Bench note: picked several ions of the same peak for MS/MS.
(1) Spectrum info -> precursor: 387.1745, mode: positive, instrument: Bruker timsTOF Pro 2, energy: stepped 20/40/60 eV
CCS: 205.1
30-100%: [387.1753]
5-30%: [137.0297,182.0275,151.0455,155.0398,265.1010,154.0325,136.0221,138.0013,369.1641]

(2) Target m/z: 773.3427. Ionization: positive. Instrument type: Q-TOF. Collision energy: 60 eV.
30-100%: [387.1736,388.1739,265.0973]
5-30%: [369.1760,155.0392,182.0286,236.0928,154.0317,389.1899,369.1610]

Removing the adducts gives 386.1672 from 387.1745 as [M+H]+, 386.1677 from 773.3427 as [2M+H]+.
Composition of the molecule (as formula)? C21H26N2O3S. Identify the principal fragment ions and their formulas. from the [2M+H]+ precursor, 387.1736 C21H27N2O3S+, 182.0286 C8H8NO2S+, 154.0317 C7H8NOS+. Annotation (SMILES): Cc1ccc(C)c(OC2CCN(C(=O)c3cnc(C4CCCO4)s3)CC2)c1.
